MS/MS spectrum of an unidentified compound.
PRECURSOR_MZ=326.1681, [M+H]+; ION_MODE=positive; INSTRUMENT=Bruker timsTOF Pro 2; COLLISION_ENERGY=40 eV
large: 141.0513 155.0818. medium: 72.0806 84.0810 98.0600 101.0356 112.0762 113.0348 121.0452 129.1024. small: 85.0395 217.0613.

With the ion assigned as [M+H]+, the free molecule has mass 326.1681 - 1.0073 = 325.1608.
Considering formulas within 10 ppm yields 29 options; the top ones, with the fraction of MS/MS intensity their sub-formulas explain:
C9H21F2N9S -0.1 ppm, 48%
C16H21F2N3O2 +2.0 ppm, 90%
C9H18F3N9O +6.7 ppm, 59%
The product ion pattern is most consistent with C16H21F2N3O2 (mass error +2.0 ppm, RDBE 7).
Fragment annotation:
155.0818 C7H11N2O2+, loss of C9H11F2N
141.0513 C8H7F2+, loss of C8H15N3O2
129.1024 C6H13N2O+, loss of C10H9F2NO
121.0452 C8H6F+, loss of C8H16FN3O2
101.0356 C3H5N2O2+, loss of C13H17F2N
Assign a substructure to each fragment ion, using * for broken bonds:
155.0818 *C(=O)NCC(=O)N1CCCC1
141.0513 *C(C)c1cc(F)ccc1F
129.1024 *NCC(=O)N1CCCC1
Formula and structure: C16H21F2N3O2; CC(c1cc(F)ccc1F)N(C)C(=O)NCC(=O)N1CCCC1
